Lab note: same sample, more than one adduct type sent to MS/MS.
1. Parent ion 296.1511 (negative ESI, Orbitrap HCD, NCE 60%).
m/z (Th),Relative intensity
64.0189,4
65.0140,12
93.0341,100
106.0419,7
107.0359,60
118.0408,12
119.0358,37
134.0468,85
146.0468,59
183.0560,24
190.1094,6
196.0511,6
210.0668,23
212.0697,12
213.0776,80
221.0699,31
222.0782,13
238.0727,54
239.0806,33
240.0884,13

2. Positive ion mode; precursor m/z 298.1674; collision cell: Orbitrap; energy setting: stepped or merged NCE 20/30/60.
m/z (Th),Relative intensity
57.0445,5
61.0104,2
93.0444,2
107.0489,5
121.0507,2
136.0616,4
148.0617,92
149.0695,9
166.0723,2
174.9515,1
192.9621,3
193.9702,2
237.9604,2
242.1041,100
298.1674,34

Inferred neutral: 297.1584 from 296.1511 as [M-H]-; 297.1601 from 298.1674 as [M+H]+
formula: C16H19N5O
fragments: from the [M+H]+ precursor, 242.1041 C12H12N5O+, 149.0695 C6H7N5+, 148.0617 C6H6N5+, 136.0616 C5H6N5+, 107.0489 C7H7O+
smiles: Nc1ncnc2c1c(Cc1ccccc1O)nn2C(C)(C)C
name: 2OH-BNPP1
